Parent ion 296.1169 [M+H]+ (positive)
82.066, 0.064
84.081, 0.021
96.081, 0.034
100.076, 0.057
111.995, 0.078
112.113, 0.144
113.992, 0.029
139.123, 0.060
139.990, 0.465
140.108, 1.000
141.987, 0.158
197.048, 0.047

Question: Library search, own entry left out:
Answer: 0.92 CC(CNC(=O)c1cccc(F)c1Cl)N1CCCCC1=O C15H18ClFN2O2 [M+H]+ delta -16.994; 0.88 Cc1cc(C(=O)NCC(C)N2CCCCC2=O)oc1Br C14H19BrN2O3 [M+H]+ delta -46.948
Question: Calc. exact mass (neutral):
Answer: 295.1088
Question: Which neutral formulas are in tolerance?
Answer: C12H17N5O2S (-2.3 ppm), C14H18ClN3O2 (+2.9 ppm), C12H14FN5O3 (+5.3 ppm), C7H15ClFN9O (+8.2 ppm); 31 CHNOPSFCl formulas within 10 ppm
Question: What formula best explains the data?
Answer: C14H18ClN3O2
Question: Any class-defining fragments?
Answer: 84.081 = tetrahydropyridinium (piperidine type)
Question: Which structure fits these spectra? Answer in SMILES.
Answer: CC(CNC(=O)c1ccncc1Cl)N1CCCCC1=O
Question: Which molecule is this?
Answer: 3-chloro-N-[2-(2-oxopiperidin-1-yl)propyl]pyridine-4-carboxamide
Question: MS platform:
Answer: Bruker timsTOF Pro 2
Question: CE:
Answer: 40 eV
Question: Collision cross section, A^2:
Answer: 166.5
